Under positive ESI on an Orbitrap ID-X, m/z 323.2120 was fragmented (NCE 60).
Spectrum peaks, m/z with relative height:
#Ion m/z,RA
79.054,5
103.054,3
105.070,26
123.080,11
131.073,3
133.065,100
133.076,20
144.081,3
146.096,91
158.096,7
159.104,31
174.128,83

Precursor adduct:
[M+H]+
Neutral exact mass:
322.2045
Parent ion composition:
C21H27N2O+
Label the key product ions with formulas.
174.128 C12H16N+; 159.104 C11H13N+; 146.096 C10H12N+; 133.065 C9H9O+; 105.070 C8H9+
Loss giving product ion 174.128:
C9H11NO
Which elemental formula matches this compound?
C21H26N2O
Hydrogen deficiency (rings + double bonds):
10
Which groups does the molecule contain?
amide; aniline nitrogen; benzene ring
Connectivity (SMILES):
Cc1ccc(C(=O)NCCc2ccc3c(c2)CCCN3C)cc1C
